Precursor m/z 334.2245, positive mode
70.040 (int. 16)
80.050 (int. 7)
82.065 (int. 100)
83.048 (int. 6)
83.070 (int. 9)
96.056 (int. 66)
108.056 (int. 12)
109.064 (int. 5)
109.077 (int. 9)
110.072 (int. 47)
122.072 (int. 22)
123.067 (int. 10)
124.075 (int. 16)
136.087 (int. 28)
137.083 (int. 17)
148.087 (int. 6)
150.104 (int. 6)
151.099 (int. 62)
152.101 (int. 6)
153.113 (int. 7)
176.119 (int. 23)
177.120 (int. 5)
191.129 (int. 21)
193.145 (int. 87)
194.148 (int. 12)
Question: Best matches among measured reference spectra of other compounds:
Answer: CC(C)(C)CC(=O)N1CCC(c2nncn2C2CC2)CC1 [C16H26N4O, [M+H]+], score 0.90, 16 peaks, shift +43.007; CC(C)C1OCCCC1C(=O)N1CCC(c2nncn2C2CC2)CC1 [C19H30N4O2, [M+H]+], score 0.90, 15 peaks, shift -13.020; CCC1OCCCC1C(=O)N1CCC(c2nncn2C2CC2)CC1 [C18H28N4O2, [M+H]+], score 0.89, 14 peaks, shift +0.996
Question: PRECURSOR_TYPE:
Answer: [M+H]+
Question: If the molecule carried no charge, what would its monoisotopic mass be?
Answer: 333.2165
Question: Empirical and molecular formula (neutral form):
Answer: C17H27N5O2
Question: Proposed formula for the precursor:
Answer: C17H28N5O2+
Question: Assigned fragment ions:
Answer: 193.145 C10H17N4+; 176.119 C10H14N3+; 151.099 C7H11N4+; 136.087 C7H10N3+; 122.072 C6H8N3+; 110.072 C5H8N3+; 96.056 C4H6N3+; 82.065 C5H8N+
Question: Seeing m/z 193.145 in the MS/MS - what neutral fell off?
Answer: C7H11NO2
Question: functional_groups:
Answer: amide; piperidine
Question: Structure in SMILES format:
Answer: CC(C)(C)C(=O)NCC(=O)N1CCC(c2nncn2C2CC2)CC1
Question: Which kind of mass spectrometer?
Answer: Bruker timsTOF Pro 2
Question: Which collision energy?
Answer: 60 eV
Question: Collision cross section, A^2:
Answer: 178.7
